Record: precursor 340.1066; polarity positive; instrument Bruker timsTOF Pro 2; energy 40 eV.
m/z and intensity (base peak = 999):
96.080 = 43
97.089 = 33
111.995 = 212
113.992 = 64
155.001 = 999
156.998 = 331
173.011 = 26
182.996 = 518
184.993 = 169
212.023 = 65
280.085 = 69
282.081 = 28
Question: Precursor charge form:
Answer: [M+H]+
Question: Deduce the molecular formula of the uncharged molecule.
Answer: C15H18ClN3O4
Question: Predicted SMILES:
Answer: COC(=O)C1CCN(C(=O)c2ncc(C(N)=O)cc2Cl)CC1C
Question: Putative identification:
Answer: methyl 1-(5-carbamoyl-3-chloropyridine-2-carbonyl)-3-methylpiperidine-4-carboxylate
